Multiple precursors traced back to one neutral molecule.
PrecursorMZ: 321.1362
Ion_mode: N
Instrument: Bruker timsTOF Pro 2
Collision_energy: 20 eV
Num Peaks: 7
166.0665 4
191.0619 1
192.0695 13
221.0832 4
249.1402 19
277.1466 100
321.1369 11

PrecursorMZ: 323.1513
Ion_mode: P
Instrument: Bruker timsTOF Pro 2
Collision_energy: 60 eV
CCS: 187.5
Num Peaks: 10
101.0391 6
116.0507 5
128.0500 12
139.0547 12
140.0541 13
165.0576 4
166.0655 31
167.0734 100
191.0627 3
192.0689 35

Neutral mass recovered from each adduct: 322.1435 from 321.1362 as [M-H]-; 322.1440 from 323.1513 as [M+H]+.
1. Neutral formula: C18H18N4O2
2. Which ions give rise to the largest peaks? from the [M-H]- precursor, 277.1466 C17H17N4-; 221.0832 C13H9N4-; 166.0665 C12H8N-
3. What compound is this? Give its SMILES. CC(C)(C)n1cc(C=Cc2cc(C(=O)O)c3ccccc3n2)nn1
